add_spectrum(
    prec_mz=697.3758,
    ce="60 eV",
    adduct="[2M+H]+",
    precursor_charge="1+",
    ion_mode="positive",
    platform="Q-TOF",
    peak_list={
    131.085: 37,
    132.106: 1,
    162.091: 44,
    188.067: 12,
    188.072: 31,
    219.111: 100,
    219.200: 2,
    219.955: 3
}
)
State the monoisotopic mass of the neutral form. 348.1838
Q: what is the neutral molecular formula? C22H24N2O2
Molecular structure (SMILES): CC(=O)N1CCc2cc(C(=O)N(C)C3CCCc4ccccc43)ccc21
Compound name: 1-acetyl-N-methyl-N-(1,2,3,4-tetrahydronaphthalen-1-yl)-2,3-dihydro-1H-indole-5-carboxamide
